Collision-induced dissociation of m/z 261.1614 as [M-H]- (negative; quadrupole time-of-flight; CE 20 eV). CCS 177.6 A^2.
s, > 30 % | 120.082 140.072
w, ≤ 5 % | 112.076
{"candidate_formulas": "C8H22N8S (-0.5 ppm), C15H22N2O2 (+2.1 ppm), C14H27ClO2 (-4.9 ppm), C10H23ClN6 (+5.4 ppm); 7 CHNOPSFCl formulas within 10 ppm", "formula": "C15H22N2O2", "fragments": "140.072 C7H10NO2-; 120.082 C8H10N-; 112.076 C6H10NO-", "groups": "amide, benzene ring", "smiles": "CCCNC(=O)CCC(=O)Nc1c(C)cccc1C", "name": "N'-(2,6-dimethylphenyl)-N-propylbutanediamide"}
